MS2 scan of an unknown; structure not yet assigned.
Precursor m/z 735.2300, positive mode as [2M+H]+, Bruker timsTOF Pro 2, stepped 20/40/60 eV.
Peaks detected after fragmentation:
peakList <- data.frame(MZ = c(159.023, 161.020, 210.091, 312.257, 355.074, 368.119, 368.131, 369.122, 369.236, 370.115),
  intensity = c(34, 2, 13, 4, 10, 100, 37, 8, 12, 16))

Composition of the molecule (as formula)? C17H22ClN3O2S
Enter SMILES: Cc1nc(S(=O)(=O)N2CCC(Cc3ccc(Cl)cc3)CC2)cn1C
